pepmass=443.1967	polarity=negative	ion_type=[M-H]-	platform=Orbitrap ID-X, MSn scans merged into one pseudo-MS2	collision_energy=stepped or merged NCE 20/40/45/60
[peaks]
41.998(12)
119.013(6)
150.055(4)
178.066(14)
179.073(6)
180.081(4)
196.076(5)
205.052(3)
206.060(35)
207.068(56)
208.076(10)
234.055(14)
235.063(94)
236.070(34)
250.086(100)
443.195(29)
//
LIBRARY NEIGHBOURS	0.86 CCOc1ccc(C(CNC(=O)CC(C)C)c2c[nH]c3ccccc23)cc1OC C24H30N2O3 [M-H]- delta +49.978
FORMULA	C27H28N2O4
PRECURSOR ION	C27H27N2O4-
FRAGMENTS	250.086 C16H12NO2-; 150.055 C8H8NO2-; 119.013 C7H3O2-; 41.998 CNO-
DIAGNOSTIC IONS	41.998 = cyanate
SMILES	c1(C(=O)NCC(c2ccc(OCC)c(OC)c2)c2c[nH]c3ccccc23)ccccc1OC
